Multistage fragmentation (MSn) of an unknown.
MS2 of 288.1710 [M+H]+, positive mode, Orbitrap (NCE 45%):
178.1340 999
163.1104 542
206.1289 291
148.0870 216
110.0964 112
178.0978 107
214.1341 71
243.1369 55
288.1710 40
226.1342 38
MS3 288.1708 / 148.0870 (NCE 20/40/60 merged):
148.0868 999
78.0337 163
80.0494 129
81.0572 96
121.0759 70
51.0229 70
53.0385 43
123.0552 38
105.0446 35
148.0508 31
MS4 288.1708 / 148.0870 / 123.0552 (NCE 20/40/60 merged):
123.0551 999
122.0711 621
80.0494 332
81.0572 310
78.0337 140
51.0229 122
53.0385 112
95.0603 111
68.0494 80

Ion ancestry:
C16H22N3O2+, minus C8H12O2 gives C8H10N3+
1. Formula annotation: C16H21N3O2
2. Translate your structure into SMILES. CC(C)(C)c1ccnc(N2CCOC(c3ccco3)C2)n1
